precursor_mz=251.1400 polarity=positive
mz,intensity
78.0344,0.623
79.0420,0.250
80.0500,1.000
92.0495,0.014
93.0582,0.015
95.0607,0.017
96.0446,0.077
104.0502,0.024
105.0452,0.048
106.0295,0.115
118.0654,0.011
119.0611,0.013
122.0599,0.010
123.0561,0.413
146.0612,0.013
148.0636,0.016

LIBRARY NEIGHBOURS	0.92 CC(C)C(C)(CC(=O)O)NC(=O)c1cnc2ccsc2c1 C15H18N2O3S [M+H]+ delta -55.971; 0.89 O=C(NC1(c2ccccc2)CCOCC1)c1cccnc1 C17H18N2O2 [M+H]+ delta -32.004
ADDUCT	[M+H]+
FORMULA	C13H18N2O3
GROUPS	carboxylic acid; amide; pyridine
SMILES	CC(C)(NC(=O)c1cccnc1)C(C)(C)C(=O)O
NAME	2,2,3-trimethyl-3-[(pyridin-3-yl)formamido]butanoic acid
INSTRUMENT	Bruker timsTOF Pro 2
COLLISION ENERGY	60 eV
CCS	162.3
